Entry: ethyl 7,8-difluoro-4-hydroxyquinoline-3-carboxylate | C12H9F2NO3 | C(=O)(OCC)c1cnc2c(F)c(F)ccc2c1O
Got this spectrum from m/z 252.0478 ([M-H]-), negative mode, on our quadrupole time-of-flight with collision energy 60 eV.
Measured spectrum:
#m/z, Int., label
65.9990, 9, 
93.0144, 13, 
111.0114, 100, 
131.0178, 53, C8H2FN-
138.0154, 11, 
151.0240, 32, C8H3F2N-
160.0203, 14, C9H3FNO-
180.0265, 60, C9H4F2NO-
